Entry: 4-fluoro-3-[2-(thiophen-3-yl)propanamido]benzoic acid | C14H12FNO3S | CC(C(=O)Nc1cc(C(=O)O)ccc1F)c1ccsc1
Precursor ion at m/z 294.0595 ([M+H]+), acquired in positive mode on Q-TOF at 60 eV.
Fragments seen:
67.0554, 12%; 77.0396, 40%; 85.0118, 13%; 99.0247, 10%; 106.0294, 14%; 108.0251, 16%; 111.0269, 100%; 154.0304, 8%
